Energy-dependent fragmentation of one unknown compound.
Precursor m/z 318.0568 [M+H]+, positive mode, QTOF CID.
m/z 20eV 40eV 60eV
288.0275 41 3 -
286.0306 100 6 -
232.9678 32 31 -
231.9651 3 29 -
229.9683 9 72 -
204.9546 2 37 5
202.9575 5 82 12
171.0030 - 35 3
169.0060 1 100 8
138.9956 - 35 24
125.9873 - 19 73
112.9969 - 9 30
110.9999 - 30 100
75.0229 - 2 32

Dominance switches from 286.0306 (C12H13ClNO3S+) to 110.9999 (C6H4Cl+) across the collision energy range.
1. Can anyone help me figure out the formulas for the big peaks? 286.0306 C12H13ClNO3S+; 232.9678 C8H6ClO4S+; 229.9683 C8H5ClNO3S+; 202.9575 C7H4ClO3S+; 169.0060 C8H6ClO2+; 138.9956 C7H4ClO+; 110.9999 C6H4Cl+; 75.0229 C6H3+
2. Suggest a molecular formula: C13H16ClNO4S
3. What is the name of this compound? methyl 4-chloro-2-(piperidine-1-sulfonyl)benzoate
4. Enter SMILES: COC(=O)c1ccc(Cl)cc1S(=O)(=O)N1CCCCC1
